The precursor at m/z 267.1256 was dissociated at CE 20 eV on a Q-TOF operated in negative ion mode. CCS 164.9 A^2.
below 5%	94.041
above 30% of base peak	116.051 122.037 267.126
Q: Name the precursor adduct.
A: [M-H]-
Q: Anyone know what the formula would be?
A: C15H16N4O
Q: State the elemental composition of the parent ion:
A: C15H15N4O-
Q: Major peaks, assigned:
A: 122.037 C5H4N3O-; 116.051 C8H6N-; 94.041 C4H4N3-
Q: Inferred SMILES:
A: O=C(CCc1nnc[nH]1)N1C2CCC1c1ccccc12
